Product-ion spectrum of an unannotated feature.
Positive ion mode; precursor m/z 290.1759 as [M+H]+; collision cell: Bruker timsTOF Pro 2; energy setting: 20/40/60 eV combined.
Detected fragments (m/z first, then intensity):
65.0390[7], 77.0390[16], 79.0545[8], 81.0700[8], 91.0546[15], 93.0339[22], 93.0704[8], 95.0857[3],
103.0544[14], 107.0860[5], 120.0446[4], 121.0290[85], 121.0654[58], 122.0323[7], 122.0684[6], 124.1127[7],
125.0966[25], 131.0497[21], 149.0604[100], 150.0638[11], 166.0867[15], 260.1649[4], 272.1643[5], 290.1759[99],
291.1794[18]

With [M+H]+ as the ion type, we get M = 290.1759 - 1.0073 = 289.1686.
My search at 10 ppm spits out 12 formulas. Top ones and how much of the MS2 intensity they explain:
C17H23NO3 +2.9 ppm, 90%
C12H24ClN5O +5.8 ppm, 59%
C11H24N5O2P +6.4 ppm, 44%
C10H20FN7O2 +8.2 ppm, 44%
Chosen: C17H23NO3. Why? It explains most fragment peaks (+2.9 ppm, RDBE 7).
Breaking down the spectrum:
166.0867 C9H12NO2+, loss of C8H12O
149.0604 C9H9O2+, loss of C8H15NO
131.0497 C9H7O+, loss of C8H17NO2
125.0966 C8H13O+, loss of C9H11NO2
121.0654 C8H9O+, loss of C9H15NO2
121.0290 C7H5O2+, loss of C10H19NO
93.0339 C6H5O+, loss of C11H19NO2
91.0546 C7H7+, loss of C10H17NO3
77.0390 C6H5+, loss of C11H19NO3; phenyl
Putative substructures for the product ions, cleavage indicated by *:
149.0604 *C(=O)c1ccccc1OCC
125.0966 *C1(C)CCOC1C1CC1
121.0654 *c1ccccc1OCC
121.0290 *Oc1ccccc1C(*)=O
Spectrum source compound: C1(C2CC2)OCCC1(C)NC(=O)c1ccccc1OCC, C17H23NO3.
Other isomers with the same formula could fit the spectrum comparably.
